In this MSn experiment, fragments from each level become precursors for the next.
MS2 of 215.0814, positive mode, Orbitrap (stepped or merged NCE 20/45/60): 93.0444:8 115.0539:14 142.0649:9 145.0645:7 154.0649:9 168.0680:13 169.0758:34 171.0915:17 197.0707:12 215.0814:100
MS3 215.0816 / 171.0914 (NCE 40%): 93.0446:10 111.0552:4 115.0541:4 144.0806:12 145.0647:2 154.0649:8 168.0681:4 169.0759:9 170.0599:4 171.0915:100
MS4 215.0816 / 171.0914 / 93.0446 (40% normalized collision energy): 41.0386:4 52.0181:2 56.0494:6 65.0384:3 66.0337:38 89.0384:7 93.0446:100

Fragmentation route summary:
C12H11N2O2+, minus CO2 gives C11H11N2+, minus C6H6 gives C5H5N2+
Selected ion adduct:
[M+H]+
Molecular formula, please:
C12H10N2O2
What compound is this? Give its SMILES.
Nc1c(C(=O)O)ccnc1-c1ccccc1
